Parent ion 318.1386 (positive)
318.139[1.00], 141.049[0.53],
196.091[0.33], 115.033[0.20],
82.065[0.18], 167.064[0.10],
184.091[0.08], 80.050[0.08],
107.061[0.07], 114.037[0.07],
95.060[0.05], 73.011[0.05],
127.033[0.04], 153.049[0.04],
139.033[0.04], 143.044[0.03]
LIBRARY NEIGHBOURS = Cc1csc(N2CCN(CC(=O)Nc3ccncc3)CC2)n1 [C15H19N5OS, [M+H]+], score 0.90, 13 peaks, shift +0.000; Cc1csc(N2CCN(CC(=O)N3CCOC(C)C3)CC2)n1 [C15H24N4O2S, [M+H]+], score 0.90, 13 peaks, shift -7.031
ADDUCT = [M+H]+
FORMULA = C15H19N5OS
FRAGMENTS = 196.091 C9H14N3S+, 141.049 C6H9N2S+, 115.033 C4H7N2S+
SMILES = Cc1csc(N2CCN(CC(=O)Nc3cccnc3)CC2)n1
INSTRUMENT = Bruker timsTOF Pro 2
COLLISION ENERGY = 20/40/60 eV combined
CCS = 177.8
